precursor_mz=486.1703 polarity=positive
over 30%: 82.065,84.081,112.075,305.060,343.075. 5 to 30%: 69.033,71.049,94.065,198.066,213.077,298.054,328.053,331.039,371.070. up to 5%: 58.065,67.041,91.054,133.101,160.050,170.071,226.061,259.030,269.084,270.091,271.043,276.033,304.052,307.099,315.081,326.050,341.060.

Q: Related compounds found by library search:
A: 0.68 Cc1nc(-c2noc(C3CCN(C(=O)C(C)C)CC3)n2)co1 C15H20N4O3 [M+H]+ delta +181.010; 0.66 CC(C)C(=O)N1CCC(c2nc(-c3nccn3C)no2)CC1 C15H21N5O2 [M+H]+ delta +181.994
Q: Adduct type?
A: [M+H]+
Q: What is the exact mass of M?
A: 485.1630
Q: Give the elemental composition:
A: C24H25ClFN5O3
Q: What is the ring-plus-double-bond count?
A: 14
Q: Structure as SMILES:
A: c1nc(Nc2ccc(F)c(Cl)c2)c2cc(NC(=O)C=CCN(C)C)c(OC3CCOC3)cc2n1
Q: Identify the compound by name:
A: Afatinib
Q: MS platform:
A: Orbitrap ID-X
Q: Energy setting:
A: 60% (normalized)
